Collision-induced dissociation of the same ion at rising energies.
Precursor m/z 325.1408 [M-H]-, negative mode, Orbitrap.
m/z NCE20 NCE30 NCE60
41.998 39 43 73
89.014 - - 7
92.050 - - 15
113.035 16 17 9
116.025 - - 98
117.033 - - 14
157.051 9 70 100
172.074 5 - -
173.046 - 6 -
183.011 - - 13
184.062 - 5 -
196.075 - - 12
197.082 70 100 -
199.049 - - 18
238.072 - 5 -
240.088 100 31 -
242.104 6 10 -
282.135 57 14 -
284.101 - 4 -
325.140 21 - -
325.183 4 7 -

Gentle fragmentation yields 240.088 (C12H10N5O-) as the main ion, while stronger fragmentation makes 157.051 (C8H5N4-) the main ion.
{"fragments": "242.104 C12H12N5O-; 240.088 C12H10N5O-; 199.049 C9H5N5O-; 197.082 C11H9N4-; 157.051 C8H5N4-; 117.033 C6H3N3-; 116.025 C6H2N3-; 41.998 CNO-", "formula": "C16H18N6O2", "smiles": "n1oc(-c2ccn3c(CC(=O)NC(C)C)nnc3c2)nc1C1CC1", "name": "2-[7-(3-CYCLOPROPYL-1,2,4-OXADIAZOL-5-YL)-[1,2,4]TRIAZOLO[4,3-A]PYRIDIN-3-YL]-N-(PROPAN-2-YL)ACETAMIDE"}
